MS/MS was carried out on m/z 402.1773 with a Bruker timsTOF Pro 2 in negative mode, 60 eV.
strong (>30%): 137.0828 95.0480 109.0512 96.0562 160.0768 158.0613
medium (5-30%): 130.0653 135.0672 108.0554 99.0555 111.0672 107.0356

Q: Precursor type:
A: [M+HCOO]-
Q: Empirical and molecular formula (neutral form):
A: C18H23N5O3
Q: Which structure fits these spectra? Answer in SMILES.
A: CNC(=O)C1Cn2c(C)nnc2CN1C(=O)CCc1ccccc1OC
